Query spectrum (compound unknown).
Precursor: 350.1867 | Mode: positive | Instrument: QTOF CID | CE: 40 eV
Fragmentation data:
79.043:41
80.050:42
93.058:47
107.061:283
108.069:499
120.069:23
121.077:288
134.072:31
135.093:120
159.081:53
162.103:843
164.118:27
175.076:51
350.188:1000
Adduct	[M+H]+
Neutral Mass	349.1790
Precursor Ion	C21H24N3O2+
Fragments	175.076 C11H11O2+; 162.103 C9H12N3+; 159.081 C11H11O+; 135.093 C8H11N2+; 121.077 C7H9N2+; 108.069 C6H8N2+; 107.061 C6H7N2+; 80.050 C5H6N+
Formula	C21H23N3O2
Rdbe	12
Smiles	Cc1ccc2c(CN3CCN(c4ccncc4)CC3)cc(=O)oc2c1C
